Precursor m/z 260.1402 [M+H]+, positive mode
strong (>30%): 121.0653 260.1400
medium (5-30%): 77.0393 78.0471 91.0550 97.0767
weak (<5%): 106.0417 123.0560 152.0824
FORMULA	C14H17N3O2
PRECURSOR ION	C14H18N3O2+
NAME	N-[(4-methoxyphenyl)methyl]-1,4-dimethyl-1H-pyrazole-5-carboxamide
SMILES	COc1ccc(CNC(=O)c2c(C)cnn2C)cc1
INSTRUMENT	Bruker timsTOF Pro 2
COLLISION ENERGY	stepped 20/40/60 eV
CCS	167.6
